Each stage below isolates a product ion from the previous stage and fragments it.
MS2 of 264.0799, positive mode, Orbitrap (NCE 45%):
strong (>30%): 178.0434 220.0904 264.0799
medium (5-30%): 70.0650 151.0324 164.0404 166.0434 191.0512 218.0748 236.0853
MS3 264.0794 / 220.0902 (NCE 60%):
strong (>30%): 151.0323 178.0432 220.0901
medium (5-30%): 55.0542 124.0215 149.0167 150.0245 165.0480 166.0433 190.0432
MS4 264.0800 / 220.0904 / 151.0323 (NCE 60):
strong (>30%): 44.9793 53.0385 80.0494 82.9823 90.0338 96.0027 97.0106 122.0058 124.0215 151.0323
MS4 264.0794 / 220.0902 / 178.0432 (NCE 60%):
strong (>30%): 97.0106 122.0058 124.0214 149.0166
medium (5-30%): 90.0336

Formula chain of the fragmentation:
C12H14N3O2S+, minus CO2 gives C11H14N3S+, minus C4H7N gives C7H7N2S+
C12H14N3O2S+, minus CO2 gives C11H14N3S+, minus C3H6 gives C8H8N3S+
ADDUCT	[M+H]+
FORMULA	C12H13N3O2S
SMILES	Cc1cc2c(N3CCCC3C(=O)O)ncnc2s1
